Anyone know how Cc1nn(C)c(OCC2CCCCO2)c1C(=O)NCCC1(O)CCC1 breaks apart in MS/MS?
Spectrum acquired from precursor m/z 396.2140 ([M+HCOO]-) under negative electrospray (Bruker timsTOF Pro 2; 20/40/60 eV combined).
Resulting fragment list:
[111.0555,0.098] [C5H7N2O-] [154.0613,1.000] [C6H8N3O2-] [193.0859,0.022] [252.1357,0.925] [C12H18N3O3-] [350.2090,0.399] [C18H28N3O4-]
